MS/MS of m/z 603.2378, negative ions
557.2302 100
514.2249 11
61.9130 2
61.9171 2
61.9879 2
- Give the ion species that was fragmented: [M+HCOO]-
- What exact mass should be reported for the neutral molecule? 558.2391
- Possible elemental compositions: C30H31FN6O4 (+0.9 ppm), C26H40Cl2F4N2O2 (-1.3 ppm), C29H35F5O5 (-1.6 ppm), C28H41F2O5PS (+2.8 ppm), C24H36ClFN6O6 (+4.9 ppm); 231 CHNOPSFCl formulas within 5 ppm
- Chemical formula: C30H31FN6O4
- Which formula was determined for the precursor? C31H32FN6O6-
- Structure, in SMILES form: COc1c(C)cc(NC(=O)c2nn(Cc3ccc(F)cc3)c3c2CN(C(=O)c2ccc[nH]2)CC3(C)C(N)=O)cc1C
- MS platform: Orbitrap ID-X
- Collision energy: NCE 15%
